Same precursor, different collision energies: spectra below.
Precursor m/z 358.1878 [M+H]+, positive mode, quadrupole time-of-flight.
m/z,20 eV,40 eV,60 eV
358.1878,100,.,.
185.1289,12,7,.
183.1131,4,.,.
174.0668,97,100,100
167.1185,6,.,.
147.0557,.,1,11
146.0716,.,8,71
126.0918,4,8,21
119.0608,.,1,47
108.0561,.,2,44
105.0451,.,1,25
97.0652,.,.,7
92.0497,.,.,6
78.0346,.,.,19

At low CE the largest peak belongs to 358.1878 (C18H24N5O3+); by high CE, 174.0668 (C9H8N3O+) is largest.
Question: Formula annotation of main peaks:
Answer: 185.1289 C9H17N2O2+, 174.0668 C9H8N3O+, 147.0557 C8H7N2O+, 146.0716 C8H8N3+, 126.0918 C7H12NO+, 119.0608 C7H7N2+, 105.0451 C6H5N2+, 78.0346 C5H4N+
Question: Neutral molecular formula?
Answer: C18H23N5O3
Question: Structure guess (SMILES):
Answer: CNC(=O)C12CCOCC1CN(C(=O)c1cnc3cc(C)nn3c1C)C2
